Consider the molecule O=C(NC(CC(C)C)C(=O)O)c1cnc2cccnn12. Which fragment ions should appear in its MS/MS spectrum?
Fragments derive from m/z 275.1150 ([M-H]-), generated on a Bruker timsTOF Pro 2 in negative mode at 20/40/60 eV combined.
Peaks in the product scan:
mz:231.125 ab:1000 <C12H15N4O->; mz:118.041 ab:152 <C6H4N3->; mz:93.046 ab:144; mz:120.056 ab:119 <C6H6N3->; mz:275.115 ab:109 <C13H15N4O3->; mz:204.114 ab:35; mz:156.066 ab:29 <C7H10NO3->
CCS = 169.5
